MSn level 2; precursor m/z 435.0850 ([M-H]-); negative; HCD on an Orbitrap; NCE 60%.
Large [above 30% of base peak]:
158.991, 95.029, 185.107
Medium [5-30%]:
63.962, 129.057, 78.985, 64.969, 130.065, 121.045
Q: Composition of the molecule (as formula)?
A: C20H21FN2O4S2
Q: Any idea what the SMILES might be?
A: O=S1(=O)CC(NCCc2c[nH]c3ccccc23)C(S(=O)(=O)c2ccc(F)cc2)C1
